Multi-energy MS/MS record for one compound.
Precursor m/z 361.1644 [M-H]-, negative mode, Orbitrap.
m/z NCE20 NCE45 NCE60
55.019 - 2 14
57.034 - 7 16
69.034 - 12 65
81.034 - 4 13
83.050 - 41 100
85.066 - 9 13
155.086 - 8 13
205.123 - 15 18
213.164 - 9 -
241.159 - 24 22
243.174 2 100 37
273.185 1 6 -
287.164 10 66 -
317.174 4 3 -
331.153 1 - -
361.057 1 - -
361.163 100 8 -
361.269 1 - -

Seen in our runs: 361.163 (C20H25O6-) tops the low-energy scan, 83.050 (C5H7O-) tops the high-energy scan.
{"fragments": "287.164 C18H23O3-; 243.174 C17H23O-; 241.159 C17H21O-; 205.123 C13H17O2-; 155.086 C12H11-; 85.066 C5H9O-; 83.050 C5H7O-; 81.034 C5H5O-", "formula": "C20H26O6", "smiles": "C1(=O)OCC23CCC(C)C(C)(CCC4=CC(O)OC4=O)C2CC(O)C=C13"}
